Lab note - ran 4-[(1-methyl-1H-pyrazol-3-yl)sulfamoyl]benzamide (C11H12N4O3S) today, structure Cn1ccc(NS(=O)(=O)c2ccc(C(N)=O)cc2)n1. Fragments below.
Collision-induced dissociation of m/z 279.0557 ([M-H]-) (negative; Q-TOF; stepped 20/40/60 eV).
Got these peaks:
Strong: 200.0703, 279.0556 [C11H11N4O3S-]. Medium: 120.0455 [C7H6NO-], 136.0405, 184.0074 [C7H6NO3S-], 199.0627, 215.0936. Weak: 81.0335, 93.0348, 96.0566 [C4H6N3-], 118.0299 [C7H4NO-].
CCS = 164.7
